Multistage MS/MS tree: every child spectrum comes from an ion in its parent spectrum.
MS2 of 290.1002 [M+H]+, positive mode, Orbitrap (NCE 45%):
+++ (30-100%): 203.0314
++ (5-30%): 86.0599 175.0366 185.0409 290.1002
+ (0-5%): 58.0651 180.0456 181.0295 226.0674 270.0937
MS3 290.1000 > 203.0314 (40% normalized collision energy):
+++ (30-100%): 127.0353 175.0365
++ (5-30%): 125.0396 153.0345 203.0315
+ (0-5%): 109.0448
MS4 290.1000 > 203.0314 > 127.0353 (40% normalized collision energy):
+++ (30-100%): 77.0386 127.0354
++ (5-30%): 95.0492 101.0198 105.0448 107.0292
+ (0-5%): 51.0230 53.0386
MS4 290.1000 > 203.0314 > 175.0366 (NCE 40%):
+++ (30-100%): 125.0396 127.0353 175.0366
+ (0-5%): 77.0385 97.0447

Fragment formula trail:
C13H15F3NO3+ -(C4H9NO)-> C9H6F3O2+ -(C2HFO2)-> C7H5F2+
C13H15F3NO3+ -(C4H9NO)-> C9H6F3O2+ -(CO)-> C8H6F3O+
Formula	C13H14F3NO3
Smiles	c1cc(CN2CCOCC2)c(C(F)(F)F)cc1C(=O)O
